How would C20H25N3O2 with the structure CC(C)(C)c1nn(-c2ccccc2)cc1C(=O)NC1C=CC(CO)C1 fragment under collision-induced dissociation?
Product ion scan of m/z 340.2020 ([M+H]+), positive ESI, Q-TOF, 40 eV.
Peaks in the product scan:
s (> 30 %): m/z 227.119 [C14H15N2O+], 244.145 [C14H18N3O+]
m (5–30 %): m/z 201.140 [C13H17N2+], 145.077 [C9H9N2+], 188.083 [C10H10N3O+], 171.056 [C10H7N2O+], 79.056 [C6H7+], 211.088 [C13H11N2O+], 340.203 [C20H26N3O2+], 77.040 [C6H5+], 144.045
w (≤ 5 %): m/z 185.072 [C11H9N2O+]
CCS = 189.9
